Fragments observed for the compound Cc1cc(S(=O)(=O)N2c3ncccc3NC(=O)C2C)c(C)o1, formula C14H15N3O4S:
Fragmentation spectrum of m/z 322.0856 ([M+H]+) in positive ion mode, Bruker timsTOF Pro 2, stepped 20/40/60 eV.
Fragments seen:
mz = [120.056,148.051,162.067,163.075,258.124,322.086]
rel_int = [26.2,100.0,4.3,18.3,12.8,15.3]
ion = ["C6H6N3+","C7H6N3O+","C8H8N3O+","","","C14H16N3O4S+"]
Ion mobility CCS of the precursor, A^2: 167.7
